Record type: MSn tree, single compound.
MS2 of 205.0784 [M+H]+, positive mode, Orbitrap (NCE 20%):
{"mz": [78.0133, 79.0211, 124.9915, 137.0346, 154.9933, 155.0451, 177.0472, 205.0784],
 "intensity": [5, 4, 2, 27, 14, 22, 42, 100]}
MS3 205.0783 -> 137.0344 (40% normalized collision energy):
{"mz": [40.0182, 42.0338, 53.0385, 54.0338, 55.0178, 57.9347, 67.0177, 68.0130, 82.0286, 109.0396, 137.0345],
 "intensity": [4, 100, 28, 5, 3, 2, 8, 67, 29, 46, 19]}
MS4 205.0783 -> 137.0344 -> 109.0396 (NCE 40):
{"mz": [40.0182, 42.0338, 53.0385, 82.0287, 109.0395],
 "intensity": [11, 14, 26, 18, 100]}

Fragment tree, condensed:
C8H11F2N2O2+ -(C2H6F2)-> C6H5N2O2+ -(CO)-> C5H5N2O+
Provide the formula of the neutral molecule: C8H10F2N2O2
SMILES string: CCn1nc(C)c(C(=O)O)c1C(F)F
